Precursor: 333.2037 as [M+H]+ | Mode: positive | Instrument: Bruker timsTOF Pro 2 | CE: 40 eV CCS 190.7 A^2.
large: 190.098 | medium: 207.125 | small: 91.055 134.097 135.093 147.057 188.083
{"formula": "C16H24N6O2", "rdbe": "8", "smiles": "CC(C)(C)c1nc(CN2CCCC(c3cc(C(N)=O)[nH]n3)C2)no1", "name": "3-{1-[(5-tert-butyl-1,2,4-oxadiazol-3-yl)methyl]piperidin-3-yl}-1H-pyrazole-5-carboxamide"}
